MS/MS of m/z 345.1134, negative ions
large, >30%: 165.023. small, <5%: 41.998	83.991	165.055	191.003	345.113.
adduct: [M-H]-
formula: C15H18N6O2S
fragments: 165.023 C6H5N4S-
smiles: C1CCC12NC(=O)CCC2NC(=O)Nc1cn[nH]c1-c1nccs1
instrument: Orbitrap ID-X
collision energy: NCE 30
